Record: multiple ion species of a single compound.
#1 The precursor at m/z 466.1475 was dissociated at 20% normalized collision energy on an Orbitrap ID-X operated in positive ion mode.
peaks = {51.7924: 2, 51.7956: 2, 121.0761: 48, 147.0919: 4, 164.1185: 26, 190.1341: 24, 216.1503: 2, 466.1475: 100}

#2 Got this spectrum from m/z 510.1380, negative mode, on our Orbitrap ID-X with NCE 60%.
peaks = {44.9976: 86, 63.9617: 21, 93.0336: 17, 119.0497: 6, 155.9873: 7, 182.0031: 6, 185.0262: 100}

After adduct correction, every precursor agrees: 465.1402 from 466.1475 as [M+H]+, 465.1398 from 510.1380 as [M+HCOO]-.
1. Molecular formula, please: C21H27N3O5S2
2. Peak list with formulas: from the [M+H]+ precursor, 190.1341 C11H16N3+; 164.1185 C9H14N3+; 147.0919 C9H11N2+; 121.0761 C7H9N2+
3. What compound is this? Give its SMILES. CCOc1ccc(S(=O)(=O)C2CS(=O)(=O)CC2N2CCN(c3ccccn3)CC2)cc1
